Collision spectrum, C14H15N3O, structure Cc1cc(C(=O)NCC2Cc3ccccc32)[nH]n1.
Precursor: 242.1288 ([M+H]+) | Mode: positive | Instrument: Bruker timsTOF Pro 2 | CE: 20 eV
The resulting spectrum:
(91.0552 5) "C7H7+"
(109.0404 100) "C5H5N2O+"
(115.0551 8) "C9H7+"
(117.0708 65) "C9H9+"
(126.0668 3) "C5H8N3O+"
(134.0974 10) "C9H12N+"
(138.0669 6) "C6H8N3O+"
(242.1297 8) "C14H16N3O+"
Collision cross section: 155.7
